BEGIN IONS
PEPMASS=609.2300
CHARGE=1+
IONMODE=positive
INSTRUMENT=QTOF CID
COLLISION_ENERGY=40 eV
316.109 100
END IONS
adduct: [2M+Na]+
neutral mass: 293.1198
formula: C14H19N3O2S
